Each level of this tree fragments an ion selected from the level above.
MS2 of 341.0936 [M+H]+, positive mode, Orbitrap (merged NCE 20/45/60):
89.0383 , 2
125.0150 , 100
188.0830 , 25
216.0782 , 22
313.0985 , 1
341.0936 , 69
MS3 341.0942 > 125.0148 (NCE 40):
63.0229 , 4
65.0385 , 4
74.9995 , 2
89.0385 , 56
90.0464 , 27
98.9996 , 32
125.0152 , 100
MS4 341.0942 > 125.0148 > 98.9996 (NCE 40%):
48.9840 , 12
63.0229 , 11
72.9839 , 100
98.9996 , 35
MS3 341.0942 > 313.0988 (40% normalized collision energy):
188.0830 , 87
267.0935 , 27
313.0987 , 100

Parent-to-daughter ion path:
C20H18ClO3+ -(C13H12O3)-> C7H6Cl+ -(C2H2)-> C5H4Cl+
C20H18ClO3+ -(CO)-> C19H18ClO2+
1. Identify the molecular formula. C20H17ClO3
2. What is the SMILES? O=c1oc2cc(OCc3ccccc3Cl)ccc2c2c1CCCC2
